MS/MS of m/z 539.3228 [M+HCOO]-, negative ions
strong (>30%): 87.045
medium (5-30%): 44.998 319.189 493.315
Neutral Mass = 494.3244
Formula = C28H46O7
Neutral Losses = CH2O2 (formic acid from the adduct) to 493.315
Groups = ketone; alcohol; steroid-type tetracycle
Name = Panuosterone
Smiles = CC(C)C(C)(O)CC(O)C(C)(O)C1CCC2(O)C3=CC(=O)C4CC(O)C(O)CC4(C)C3CCC12C
Instrument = Orbitrap ID-X
Collision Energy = 30% (normalized)
